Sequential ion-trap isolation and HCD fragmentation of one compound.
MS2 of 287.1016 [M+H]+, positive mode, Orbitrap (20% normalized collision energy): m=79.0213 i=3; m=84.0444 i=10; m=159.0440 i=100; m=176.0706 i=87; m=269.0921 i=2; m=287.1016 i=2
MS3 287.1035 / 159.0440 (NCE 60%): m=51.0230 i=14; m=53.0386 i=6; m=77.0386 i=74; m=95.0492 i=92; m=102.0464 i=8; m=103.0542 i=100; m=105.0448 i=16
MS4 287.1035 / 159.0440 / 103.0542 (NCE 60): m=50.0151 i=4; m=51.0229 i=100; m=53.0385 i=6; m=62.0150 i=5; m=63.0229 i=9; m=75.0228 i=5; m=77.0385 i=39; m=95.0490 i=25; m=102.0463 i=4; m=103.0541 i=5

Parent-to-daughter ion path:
C15H15N2O4+, minus C5H8N2O2 gives C10H7O2+, minus C2O2 gives C8H7+
- Which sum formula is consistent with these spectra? C15H14N2O4
- Give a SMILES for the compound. Cc1ccc2oc(C(=O)NC3CCC(=O)NC3=O)cc2c1
